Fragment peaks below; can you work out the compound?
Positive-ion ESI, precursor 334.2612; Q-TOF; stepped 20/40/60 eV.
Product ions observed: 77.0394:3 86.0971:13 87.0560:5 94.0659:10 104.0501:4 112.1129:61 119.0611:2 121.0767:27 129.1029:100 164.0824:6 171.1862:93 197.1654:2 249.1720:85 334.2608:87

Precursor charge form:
[M+H]+
Determine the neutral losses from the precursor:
C5H11N (piperidine) to 249.1720
Provide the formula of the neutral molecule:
C18H31N5O
What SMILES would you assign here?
C(CN1CCCCC1)N(CCC)C(=O)NC1CCc2[nH]cnc2C1
